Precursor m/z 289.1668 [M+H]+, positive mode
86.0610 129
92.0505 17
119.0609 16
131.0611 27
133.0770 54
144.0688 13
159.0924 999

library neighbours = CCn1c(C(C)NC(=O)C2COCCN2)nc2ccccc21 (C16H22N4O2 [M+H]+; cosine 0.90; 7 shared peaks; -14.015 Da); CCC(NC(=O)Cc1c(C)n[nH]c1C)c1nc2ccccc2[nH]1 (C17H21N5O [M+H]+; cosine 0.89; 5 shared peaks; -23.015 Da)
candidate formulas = C13H25N2O3P (-2.6 ppm), C15H20N4O2 (+3.1 ppm), C14H25ClN2O2 (-3.2 ppm); 16 CHNOPSFCl formulas within 10 ppm
formula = C15H20N4O2
smiles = CC(NC(=O)C1COCCN1)c1nc2ccccc2n1C
name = N-[1-(1-methyl-1H-1,3-benzodiazol-2-yl)ethyl]morpholine-3-carboxamide
instrument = Bruker timsTOF Pro 2
collision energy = 40 eV
ccs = 166.7
